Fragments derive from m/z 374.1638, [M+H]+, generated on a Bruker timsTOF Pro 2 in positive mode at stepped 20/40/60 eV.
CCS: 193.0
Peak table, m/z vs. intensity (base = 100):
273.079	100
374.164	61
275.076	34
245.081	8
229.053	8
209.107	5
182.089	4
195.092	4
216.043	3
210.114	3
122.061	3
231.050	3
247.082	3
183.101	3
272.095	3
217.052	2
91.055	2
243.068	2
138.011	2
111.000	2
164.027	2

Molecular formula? C20H24ClN3O2
Any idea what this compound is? 1-(4-chlorophenyl)-N-[(oxolan-3-yl)methyl]-1H,4H,5H,6H,7H,8H-cyclohepta[c]pyrazole-3-carboxamide
Resolved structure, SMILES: O=C(NCC1CCOC1)c1nn(-c2ccc(Cl)cc2)c2c1CCCCC2
